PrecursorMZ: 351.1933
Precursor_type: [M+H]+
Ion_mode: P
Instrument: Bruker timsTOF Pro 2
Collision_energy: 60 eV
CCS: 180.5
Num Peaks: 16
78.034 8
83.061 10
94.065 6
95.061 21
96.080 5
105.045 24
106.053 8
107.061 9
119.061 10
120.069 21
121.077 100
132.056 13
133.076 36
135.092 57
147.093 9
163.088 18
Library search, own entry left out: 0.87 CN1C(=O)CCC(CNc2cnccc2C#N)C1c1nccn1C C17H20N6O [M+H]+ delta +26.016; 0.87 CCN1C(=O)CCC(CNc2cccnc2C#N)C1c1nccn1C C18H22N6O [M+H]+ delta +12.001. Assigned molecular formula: C19H22N6O. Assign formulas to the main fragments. 135.092 C8H11N2+, 133.076 C8H9N2+, 121.077 C7H9N2+, 105.045 C6H5N2+, 95.061 C5H7N2+. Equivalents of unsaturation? 12. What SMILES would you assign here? Cn1ccnc1C1C(CNc2cccnc2C#N)CCC(=O)N1C1CC1.
